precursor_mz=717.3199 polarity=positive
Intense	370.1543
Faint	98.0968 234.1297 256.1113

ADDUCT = [2M+Na]+
NEUTRAL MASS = 347.1645
FORMULA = C18H22FN3O3
PRECURSOR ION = C36H44F2N6NaO6+
FRAGMENTS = 98.0968 C6H12N+
GROUPS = amide, methoxy, benzene ring, aryl fluoride
NAME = 2-(2-fluorophenyl)-1-{2-[5-(methoxymethyl)-1,2,4-oxadiazol-3-yl]azepan-1-yl}ethan-1-one
SMILES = COCc1nc(C2CCCCCN2C(=O)Cc2ccccc2F)no1
INSTRUMENT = Bruker timsTOF Pro 2
COLLISION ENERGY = 40 eV
CCS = 248.5
